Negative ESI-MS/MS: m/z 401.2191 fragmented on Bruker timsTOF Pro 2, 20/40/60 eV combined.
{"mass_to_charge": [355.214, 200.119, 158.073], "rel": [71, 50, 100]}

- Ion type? [M+HCOO]-
- So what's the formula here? C20H28N4O2
- Structure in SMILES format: N(C(=O)NC1CCC(CO)CC1)c1cc(-c2ccccc2)nn1C(C)C
